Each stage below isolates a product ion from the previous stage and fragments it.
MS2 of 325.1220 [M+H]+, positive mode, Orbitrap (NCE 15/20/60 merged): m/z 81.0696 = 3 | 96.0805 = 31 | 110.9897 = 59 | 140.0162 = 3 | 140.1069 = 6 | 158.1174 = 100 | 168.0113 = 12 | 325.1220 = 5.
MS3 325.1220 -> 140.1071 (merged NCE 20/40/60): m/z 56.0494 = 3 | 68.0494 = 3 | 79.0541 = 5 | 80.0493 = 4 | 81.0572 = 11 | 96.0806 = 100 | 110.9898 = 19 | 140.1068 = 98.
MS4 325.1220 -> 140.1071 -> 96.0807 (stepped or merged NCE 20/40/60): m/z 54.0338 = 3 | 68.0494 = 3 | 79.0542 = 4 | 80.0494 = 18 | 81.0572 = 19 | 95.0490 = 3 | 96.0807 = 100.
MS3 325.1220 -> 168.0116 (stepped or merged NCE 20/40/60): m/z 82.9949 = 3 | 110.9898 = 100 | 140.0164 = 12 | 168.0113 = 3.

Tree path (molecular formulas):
C15H21N2O4S+ -(C7H7NO3S)-> C8H14NO+ -(C2H4O)-> C6H10N+
C15H21N2O4S+ -(C8H15NO2)-> C7H6NO2S+
1. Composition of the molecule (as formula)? C15H20N2O4S
2. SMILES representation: O=C(O)CCC1CCCN(C(=O)CNC(=O)c2cccs2)C1
